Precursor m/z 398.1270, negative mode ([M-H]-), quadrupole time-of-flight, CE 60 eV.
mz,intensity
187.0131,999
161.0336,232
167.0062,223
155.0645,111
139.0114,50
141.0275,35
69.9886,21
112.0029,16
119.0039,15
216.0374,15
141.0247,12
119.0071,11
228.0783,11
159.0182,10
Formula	C17H20F3N5OS
Smiles	CCc1nc(CN2CCN(C(=O)Nc3ccc(C(F)(F)F)nc3)CC2)cs1
